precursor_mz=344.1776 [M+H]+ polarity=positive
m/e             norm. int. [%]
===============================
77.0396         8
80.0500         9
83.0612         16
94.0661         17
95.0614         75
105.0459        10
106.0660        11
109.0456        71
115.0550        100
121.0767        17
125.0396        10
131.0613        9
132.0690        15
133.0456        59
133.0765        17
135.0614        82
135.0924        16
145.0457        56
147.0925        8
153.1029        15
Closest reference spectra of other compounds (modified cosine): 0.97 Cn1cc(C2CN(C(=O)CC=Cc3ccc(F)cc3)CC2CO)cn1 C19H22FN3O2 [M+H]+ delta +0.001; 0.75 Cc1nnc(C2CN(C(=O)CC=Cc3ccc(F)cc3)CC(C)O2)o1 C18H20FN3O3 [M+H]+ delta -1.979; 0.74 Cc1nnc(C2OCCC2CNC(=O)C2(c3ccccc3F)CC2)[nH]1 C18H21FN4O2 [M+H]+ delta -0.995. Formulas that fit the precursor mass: C12H22FN9S (+0.1 ppm), C19H22FN3O2 (+2.1 ppm), C13H24F3N3O4 (-4.6 ppm); 46 CHNOPSFCl formulas within 10 ppm. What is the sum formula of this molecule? C19H22FN3O2. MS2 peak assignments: 145.0457 C10H6F+, 135.0614 C9H8F+, 133.0765 C8H9N2+, 133.0456 C9H6F+, 109.0456 C7H6F+, 83.0612 C4H7N2+, 80.0500 C5H6N+. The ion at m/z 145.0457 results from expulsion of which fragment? C9H17N3O2. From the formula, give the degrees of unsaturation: 10. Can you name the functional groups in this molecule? amide; alcohol; benzene ring; pyrrolidine; pyrazole; aryl fluoride. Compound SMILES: c1cccc(C=CCC(=O)N2CC(CO)C(c3cnn(C)c3)C2)c1F. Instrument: Bruker timsTOF Pro 2. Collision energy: 60 eV. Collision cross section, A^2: 190.2.
